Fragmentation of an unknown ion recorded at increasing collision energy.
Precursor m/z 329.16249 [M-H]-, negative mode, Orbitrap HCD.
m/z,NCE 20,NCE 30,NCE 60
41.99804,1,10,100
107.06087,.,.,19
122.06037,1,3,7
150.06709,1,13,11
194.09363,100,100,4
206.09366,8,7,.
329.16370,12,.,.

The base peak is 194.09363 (C9H12N3O2-) when the collision energy is low and 41.99804 (CNO-) when it is high.
1. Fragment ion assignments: 194.09363 C9H12N3O2-; 150.06709 C7H8N3O-; 107.06087 C6H7N2-; 41.99804 CNO-
2. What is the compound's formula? C17H22N4O3
3. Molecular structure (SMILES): Cc1cc(C)c(CNC(=O)c2n[nH]c3c2CC(C)OC3C)c(=O)[nH]1
